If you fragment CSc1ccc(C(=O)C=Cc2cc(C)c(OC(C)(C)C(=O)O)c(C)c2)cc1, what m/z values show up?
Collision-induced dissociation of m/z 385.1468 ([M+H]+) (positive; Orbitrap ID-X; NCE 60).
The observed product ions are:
# abundant [> 30 %]
151.0212	175.0756	147.0805
# less abundant [5–30 %]
119.0856	177.0370	122.0726	123.0263	91.0542	132.0570
# low abundance [≤ 5 %]
44.9794	129.0699	79.0542	141.0369	252.1145	107.0491	123.0803	117.0699
